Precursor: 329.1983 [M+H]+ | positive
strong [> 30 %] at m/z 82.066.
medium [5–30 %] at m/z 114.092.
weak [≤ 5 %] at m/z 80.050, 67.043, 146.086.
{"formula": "C18H24N4O2", "precursor_ion": "C18H25N4O2+", "groups": "amide, methoxy, tertiary amine, benzene ring, pyrrolidine, pyrazole", "smiles": "COC1CC(C(=O)Nc2cnn(-c3ccc(C)cc3C)c2)N(C)C1", "instrument": "Bruker timsTOF Pro 2", "collision_energy": "60 eV", "ccs": "186.0"}
